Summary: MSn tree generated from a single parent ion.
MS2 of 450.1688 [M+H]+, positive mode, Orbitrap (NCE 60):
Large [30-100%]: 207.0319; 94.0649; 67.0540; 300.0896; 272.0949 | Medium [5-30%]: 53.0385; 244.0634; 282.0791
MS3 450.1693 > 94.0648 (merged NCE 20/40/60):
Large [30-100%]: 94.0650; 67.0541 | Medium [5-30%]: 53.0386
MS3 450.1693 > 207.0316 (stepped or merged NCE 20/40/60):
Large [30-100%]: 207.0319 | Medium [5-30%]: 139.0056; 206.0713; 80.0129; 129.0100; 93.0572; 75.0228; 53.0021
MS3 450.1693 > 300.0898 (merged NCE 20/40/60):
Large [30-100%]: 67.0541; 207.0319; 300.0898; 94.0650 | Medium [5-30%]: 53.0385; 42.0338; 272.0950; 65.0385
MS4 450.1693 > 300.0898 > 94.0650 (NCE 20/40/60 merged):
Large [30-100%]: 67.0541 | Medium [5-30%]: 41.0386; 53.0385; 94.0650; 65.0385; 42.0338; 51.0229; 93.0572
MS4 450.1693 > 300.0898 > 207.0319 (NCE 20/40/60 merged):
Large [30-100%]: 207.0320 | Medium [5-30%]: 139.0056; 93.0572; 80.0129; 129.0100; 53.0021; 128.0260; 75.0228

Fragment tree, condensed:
C24H25ClN5O2+ -(C18H17ClN4O2)-> C6H8N+
C24H25ClN5O2+ -(C8H10N2O)-> C16H15ClN3O+ -(C10H7ClN2O)-> C6H8N+
1. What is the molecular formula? C24H24ClN5O2
2. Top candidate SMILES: CC(=O)Nc1ccc(NC(=O)C2CCCN(c3ccc(-c4ccc(Cl)cc4)nn3)C2)cc1
